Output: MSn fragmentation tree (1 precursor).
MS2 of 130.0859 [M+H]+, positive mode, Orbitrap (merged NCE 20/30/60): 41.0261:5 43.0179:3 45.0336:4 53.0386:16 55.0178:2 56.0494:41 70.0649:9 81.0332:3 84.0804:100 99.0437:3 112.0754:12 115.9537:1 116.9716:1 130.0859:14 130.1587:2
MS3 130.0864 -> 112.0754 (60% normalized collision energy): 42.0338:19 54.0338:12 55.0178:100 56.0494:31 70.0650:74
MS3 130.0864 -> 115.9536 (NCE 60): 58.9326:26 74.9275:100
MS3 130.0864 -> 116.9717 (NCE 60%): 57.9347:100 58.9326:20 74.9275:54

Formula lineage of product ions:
C6H12NO2+ -(H2O)-> C6H10NO+
What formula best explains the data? C6H11NO2. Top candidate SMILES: CNC1(C(=O)O)CCC1.
